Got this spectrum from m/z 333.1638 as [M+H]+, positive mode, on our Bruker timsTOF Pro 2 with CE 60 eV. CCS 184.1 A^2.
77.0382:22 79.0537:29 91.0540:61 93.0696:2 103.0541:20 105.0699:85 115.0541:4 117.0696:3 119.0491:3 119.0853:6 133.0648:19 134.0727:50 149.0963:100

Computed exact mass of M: 332.1558. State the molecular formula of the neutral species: C18H24N2O2S. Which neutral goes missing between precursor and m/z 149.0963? C8H12N2OS. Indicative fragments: 91.0540 = benzyl/tropylium, 77.0382 = phenyl. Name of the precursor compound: 2-(2-ethyl-1,3-thiazol-4-yl)-N-[(4-methoxy-3,5-dimethylphenyl)methyl]-N-methylacetamide. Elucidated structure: CCc1nc(CC(=O)N(C)Cc2cc(C)c(OC)c(C)c2)cs1.
